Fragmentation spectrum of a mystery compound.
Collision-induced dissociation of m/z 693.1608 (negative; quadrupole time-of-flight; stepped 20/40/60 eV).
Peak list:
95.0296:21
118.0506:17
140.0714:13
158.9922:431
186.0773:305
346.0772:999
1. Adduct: [2M-H]-
2. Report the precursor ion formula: C28H35F2N2O12S2-
3. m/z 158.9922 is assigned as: C6H4FO2S-
4. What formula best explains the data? C14H18FNO6S
5. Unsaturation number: 6
6. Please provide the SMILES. CC(CC(=O)NCC(C)(O)C(=O)O)S(=O)(=O)c1ccc(F)cc1
